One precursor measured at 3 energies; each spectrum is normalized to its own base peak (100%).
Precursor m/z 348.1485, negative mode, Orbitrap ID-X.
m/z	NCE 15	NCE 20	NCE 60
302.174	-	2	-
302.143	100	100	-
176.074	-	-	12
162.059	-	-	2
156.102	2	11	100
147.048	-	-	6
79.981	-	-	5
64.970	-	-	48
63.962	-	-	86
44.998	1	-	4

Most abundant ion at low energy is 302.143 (C14H24NO4S-); at high energy it is 156.102 (C8H14NO2-).
{"adduct": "[M+HCOO]-", "fragments": "302.143 C14H24NO4S-; 176.074 C7H14NO2S-; 156.102 C8H14NO2-; 64.970 HO2S-; 63.962 O2S-", "formula": "C14H25NO4S", "smiles": "O=C(O)CCC1CCCN(S(=O)(=O)CCC2CCC2)C1"}
